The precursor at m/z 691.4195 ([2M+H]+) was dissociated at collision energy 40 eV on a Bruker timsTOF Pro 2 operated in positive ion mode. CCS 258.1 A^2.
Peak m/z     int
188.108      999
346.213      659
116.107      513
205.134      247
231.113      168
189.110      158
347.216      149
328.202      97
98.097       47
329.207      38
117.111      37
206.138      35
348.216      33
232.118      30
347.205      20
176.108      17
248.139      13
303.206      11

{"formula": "C19H27N3O3", "smiles": "O=C(NCc1ccc(N2CCCCC2=O)cc1)NC1CCCCC1O"}
